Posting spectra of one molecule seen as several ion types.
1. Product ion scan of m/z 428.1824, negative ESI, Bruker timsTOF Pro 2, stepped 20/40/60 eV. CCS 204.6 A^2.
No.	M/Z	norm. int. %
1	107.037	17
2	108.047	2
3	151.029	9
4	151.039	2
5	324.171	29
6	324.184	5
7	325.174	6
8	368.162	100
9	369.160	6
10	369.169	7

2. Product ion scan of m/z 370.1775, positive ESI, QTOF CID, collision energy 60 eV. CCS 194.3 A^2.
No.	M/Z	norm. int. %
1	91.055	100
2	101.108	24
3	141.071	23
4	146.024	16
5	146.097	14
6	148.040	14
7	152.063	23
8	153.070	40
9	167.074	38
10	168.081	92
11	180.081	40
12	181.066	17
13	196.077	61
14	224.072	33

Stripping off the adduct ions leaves 369.1685 from 428.1824 as [M+CH3COO]-; 369.1702 from 370.1775 as [M+H]+.
FORMULA: C20H23N3O4
FRAGMENTS: from the [M+H]+ precursor, 196.077 C13H10NO+, 180.081 C13H10N+, 168.081 C12H10N+, 167.074 C12H9N+, 91.055 C7H7+
SMILES: CN1CCN(C(C(=O)Nc2ccc(O)c(C(=O)O)c2)c2ccccc2)CC1
